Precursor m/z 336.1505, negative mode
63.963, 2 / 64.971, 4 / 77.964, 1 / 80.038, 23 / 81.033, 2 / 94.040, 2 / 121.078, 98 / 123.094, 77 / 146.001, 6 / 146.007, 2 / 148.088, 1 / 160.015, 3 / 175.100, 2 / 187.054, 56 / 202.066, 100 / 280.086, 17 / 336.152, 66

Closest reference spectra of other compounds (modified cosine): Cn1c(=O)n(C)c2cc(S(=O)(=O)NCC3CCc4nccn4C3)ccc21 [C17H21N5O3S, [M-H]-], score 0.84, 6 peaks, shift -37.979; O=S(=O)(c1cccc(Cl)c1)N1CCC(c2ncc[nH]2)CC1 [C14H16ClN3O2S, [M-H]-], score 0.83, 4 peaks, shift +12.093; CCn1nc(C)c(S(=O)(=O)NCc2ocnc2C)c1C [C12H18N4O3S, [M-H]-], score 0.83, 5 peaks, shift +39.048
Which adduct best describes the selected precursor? [M-H]-
Molecular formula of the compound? C15H23N5O2S
MS2 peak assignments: 202.066 C7H12N3O2S-, 187.054 C7H11N2O2S-, 146.001 C3H4N3O2S-, 123.094 C7H11N2-, 121.078 C7H9N2-, 80.038 C4H4N2-, 64.971 HO2S-
What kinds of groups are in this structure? sulfonamide, imidazole
Structure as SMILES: O=S(=O)(NCC1CCc2nccn2C1)c1cn(CC(C)C)cn1
Name: N-({5H,6H,7H,8H-imidazo[1,2-a]pyridin-6-yl}methyl)-1-(2-methylpropyl)-1H-imidazole-4-sulfonamide
Instrument: Bruker timsTOF Pro 2
Collision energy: 40 eV
Collision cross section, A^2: 188.1
